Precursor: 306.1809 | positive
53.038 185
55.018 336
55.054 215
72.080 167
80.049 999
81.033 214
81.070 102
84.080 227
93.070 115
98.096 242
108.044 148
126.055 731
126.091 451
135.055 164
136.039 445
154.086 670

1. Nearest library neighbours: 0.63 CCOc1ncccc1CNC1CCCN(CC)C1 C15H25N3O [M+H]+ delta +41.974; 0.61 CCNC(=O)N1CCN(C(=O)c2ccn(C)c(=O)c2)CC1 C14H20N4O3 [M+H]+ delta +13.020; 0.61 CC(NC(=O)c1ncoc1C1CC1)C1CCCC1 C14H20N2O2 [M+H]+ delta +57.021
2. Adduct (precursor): [M+H]+
3. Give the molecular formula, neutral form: C16H23N3O3
4. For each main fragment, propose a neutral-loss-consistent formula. 154.086 C8H12NO2+; 136.039 C7H6NO2+; 126.091 C7H12NO+; 126.055 C6H8NO2+; 98.096 C6H12N+; 84.080 C5H10N+; 80.049 C5H6N+; 55.018 C3H3O+
5. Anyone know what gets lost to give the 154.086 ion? C8H12N2O
6. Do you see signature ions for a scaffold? 84.080 = tetrahydropyridinium (piperidine type)
7. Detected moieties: amide, lactam, pyridine
8. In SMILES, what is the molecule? C(C)Oc1cccc(CC(=O)NC2CCC(=O)NC2(C)C)n1
9. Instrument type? Orbitrap ID-X
10. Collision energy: NCE 60
